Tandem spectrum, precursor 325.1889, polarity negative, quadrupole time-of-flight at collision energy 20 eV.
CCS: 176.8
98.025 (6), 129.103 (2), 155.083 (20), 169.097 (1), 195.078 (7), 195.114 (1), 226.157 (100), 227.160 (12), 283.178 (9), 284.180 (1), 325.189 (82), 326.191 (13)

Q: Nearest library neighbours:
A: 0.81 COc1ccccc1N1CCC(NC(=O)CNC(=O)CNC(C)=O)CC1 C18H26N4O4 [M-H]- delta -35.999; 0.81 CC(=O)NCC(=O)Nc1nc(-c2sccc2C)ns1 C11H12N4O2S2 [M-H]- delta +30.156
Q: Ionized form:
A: [M-H]-
Q: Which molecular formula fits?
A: C15H26N4O4
Q: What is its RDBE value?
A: 5
Q: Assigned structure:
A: CNC(=O)C(NC(=O)C1CCCN1C(=O)CNC(C)=O)C(C)C
